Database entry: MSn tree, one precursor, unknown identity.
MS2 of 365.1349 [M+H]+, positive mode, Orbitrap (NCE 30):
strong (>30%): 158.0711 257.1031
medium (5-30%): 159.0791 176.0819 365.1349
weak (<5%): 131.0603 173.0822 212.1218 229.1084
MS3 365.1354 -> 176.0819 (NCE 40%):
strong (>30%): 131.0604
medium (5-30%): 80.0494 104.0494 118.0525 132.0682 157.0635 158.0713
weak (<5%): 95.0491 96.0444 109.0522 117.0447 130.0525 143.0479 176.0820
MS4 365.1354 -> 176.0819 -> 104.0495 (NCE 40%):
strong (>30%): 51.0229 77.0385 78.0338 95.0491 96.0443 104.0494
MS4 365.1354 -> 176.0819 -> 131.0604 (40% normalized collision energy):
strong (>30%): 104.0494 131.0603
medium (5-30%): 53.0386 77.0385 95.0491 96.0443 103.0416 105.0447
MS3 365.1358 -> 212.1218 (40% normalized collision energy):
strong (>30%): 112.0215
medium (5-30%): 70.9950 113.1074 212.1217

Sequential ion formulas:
C18H17N6O3+ -(C9H7N3O2)-> C9H10N3O+ -(CH3NO)-> C8H7N2+
{"formula": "C18H16N6O3", "smiles": "O=C(CCc1nc(-c2ccco2)no1)NCc1ccnc(-n2ccnc2)c1"}
